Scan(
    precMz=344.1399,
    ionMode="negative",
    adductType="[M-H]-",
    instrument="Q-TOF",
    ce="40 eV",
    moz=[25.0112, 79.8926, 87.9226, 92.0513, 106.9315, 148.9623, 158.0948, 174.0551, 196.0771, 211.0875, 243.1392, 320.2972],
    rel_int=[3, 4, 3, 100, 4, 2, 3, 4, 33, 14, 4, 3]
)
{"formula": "C21H19N3O2", "smiles": "O=C(CNc1ccccc1)Nc1ccc(C(=O)Nc2ccccc2)cc1", "name": "N-phenyl-4-[2-(phenylamino)acetamido]benzamide"}
